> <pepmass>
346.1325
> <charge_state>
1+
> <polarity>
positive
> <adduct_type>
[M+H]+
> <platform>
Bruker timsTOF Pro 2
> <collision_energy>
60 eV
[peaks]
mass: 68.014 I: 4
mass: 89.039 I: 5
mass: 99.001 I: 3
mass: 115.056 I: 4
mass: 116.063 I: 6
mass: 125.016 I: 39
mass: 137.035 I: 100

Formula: C18H20ClN3O2
Groups: amide, benzene ring, pyrazole, aryl chloride
Name: N-[3-(3-chlorophenyl)cyclohexyl]-2H,3H-pyrazolo[3,2-b][1,3]oxazole-6-carboxamide
Smiles: c12cc(C(=O)NC3CCCC(c4cccc(Cl)c4)C3)nn1CCO2
